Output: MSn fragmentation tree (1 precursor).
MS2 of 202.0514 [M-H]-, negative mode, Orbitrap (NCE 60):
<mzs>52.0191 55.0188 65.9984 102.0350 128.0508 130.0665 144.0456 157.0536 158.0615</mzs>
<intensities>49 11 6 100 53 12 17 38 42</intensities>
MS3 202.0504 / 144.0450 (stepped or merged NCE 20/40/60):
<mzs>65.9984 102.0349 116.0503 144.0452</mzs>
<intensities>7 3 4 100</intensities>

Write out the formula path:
C11H8NO3-, minus C2H2O2 gives C9H6NO-
1. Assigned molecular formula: C11H9NO3
2. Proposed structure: O=C(O)Cn1ccc(=O)c2ccccc21
